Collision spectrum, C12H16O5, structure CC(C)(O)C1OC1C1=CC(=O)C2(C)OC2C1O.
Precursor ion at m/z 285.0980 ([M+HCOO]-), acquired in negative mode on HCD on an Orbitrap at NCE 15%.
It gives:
intense (>30%): 44.9978. moderate (5-30%): 163.0398,181.0502,285.0967.
